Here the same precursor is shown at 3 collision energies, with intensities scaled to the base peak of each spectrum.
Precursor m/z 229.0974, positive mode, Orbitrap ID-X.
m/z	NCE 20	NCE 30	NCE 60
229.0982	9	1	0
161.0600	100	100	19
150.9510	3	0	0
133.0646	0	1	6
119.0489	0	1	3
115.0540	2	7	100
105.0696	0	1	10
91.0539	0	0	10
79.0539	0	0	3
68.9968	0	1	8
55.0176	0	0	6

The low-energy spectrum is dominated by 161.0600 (C10H9O2+), the high-energy spectrum by 115.0540 (C9H7+).
1. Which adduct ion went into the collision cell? [M+H]+
2. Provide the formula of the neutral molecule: C13H12N2O2
3. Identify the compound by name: ozagrel
4. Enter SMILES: O=C(O)C=Cc1ccc(Cn2ccnc2)cc1
